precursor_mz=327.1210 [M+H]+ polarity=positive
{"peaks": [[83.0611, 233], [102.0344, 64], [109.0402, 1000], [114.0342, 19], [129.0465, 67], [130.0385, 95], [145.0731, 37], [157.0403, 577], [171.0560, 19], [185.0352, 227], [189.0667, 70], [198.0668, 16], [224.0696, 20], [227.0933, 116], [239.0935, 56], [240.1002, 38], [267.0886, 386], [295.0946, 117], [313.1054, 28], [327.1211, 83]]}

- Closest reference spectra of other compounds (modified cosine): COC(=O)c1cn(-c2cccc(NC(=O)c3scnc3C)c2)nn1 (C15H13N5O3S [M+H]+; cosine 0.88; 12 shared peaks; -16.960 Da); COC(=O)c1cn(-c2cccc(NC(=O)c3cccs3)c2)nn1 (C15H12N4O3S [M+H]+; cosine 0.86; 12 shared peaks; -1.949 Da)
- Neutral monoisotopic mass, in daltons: 326.1127
- Candidate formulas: C9H19ClF4N4O2 (+1.4 ppm), C15H14N6O3 (+3.0 ppm), C11H22N2O7S (-3.2 ppm), C12H18ClF3N4O (+4.9 ppm), C9H19ClN6O5 (+9.7 ppm); 63 CHNOPSFCl formulas within 10 ppm
- What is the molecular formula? C15H14N6O3
- Detected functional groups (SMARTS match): ester; amide; methoxy; benzene ring; pyrazole
- Inferred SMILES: COC(=O)c1cn(-c2cccc(NC(=O)c3ccnn3C)c2)nn1
- Instrument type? Bruker timsTOF Pro 2
- Which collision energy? 20/40/60 eV combined
- Collision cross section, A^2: 183.8
